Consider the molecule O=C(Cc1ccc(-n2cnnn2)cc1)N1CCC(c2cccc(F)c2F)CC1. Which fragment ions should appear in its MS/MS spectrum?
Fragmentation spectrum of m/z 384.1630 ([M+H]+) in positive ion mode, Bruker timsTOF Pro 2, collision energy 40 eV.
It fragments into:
Faint (≤ 5 %): m/z 141.050 [C8H7F2+], 159.057, 181.082 [C11H11F2+]
Moderate (5–30 %): m/z 127.036 [C7H5F2+], 153.051 [C9H7F2+], 356.157
Intense (> 30 %): m/z 131.061, 198.109 [C11H14F2N+]
